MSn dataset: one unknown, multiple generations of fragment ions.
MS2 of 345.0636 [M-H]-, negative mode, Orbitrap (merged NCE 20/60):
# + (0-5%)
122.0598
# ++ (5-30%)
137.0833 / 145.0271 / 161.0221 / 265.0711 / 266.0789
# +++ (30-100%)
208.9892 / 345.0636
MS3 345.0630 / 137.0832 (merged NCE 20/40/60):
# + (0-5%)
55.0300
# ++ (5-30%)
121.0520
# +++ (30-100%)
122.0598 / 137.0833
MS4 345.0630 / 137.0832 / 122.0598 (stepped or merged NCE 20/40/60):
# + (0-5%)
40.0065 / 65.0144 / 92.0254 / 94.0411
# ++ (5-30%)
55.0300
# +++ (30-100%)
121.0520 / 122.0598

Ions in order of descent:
C13H12F3N4O2S-, minus C7H3F3O2S gives C6H9N4-, minus CH3 gives C5H6N4-
Question: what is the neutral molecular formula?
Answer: C13H13F3N4O2S
Question: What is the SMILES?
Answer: CN(C)c1ncc(NS(=O)(=O)c2cccc(C(F)(F)F)c2)cn1
